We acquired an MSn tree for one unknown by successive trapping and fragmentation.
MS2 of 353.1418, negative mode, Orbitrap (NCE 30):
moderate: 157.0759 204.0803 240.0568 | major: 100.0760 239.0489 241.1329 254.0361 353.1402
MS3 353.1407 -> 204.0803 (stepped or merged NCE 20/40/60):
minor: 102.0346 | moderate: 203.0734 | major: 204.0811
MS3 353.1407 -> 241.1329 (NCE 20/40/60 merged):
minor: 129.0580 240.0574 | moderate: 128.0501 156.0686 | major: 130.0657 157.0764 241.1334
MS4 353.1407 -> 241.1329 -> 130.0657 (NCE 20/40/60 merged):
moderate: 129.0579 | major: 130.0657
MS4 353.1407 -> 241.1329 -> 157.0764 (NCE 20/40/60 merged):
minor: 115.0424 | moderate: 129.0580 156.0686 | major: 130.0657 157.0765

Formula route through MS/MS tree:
C21H22ClN2O- -(C6H12ClNO)-> C15H10N-
C21H22ClN2O- -(C6H5Cl)-> C15H17N2O- -(C6H9NO)-> C9H8N-
C21H22ClN2O- -(C6H5Cl)-> C15H17N2O- -(C5H8O)-> C10H9N2-
Question: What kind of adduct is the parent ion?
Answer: [M-H]-
Question: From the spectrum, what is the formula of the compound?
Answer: C21H23ClN2O
Question: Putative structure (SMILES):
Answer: CC(C)CC(=O)NCC(c1ccccc1Cl)c1c[nH]c2ccccc12
